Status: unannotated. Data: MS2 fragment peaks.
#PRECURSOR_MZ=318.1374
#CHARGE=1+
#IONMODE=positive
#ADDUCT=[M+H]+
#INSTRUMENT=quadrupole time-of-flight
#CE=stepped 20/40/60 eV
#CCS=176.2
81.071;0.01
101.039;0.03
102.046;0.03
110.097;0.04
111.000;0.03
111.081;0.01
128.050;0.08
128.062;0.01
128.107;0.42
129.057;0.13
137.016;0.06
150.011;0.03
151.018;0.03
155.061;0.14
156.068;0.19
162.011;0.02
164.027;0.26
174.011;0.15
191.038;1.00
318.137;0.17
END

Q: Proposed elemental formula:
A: C17H20ClN3O
Q: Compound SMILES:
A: O1CCC(C2CN(Cc3c[nH]nc3-c3cccc(Cl)c3)C2)C1
Q: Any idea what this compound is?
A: 3-(3-chlorophenyl)-4-{[3-(oxolan-3-yl)azetidin-1-yl]methyl}-1H-pyrazole
